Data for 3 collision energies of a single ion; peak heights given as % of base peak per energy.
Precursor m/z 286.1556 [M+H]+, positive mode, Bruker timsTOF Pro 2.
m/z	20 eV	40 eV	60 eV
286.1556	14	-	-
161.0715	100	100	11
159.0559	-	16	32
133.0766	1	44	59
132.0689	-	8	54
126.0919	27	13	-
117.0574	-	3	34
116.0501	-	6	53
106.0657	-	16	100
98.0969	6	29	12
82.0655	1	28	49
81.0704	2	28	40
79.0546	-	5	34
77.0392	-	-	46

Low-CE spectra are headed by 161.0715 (C9H9N2O+); high-CE spectra are headed by 106.0657 (C7H8N+).
For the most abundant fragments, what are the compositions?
161.0715 C9H9N2O+; 159.0559 C9H7N2O+; 133.0766 C8H9N2+; 132.0689 C8H8N2+; 126.0919 C7H12NO+; 117.0574 C8H7N+; 116.0501 C8H6N+; 106.0657 C7H8N+
Molecular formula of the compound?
C16H19N3O2
Please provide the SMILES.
NC1CCCCC1C(=O)Nc1ccc(-c2cnco2)cc1
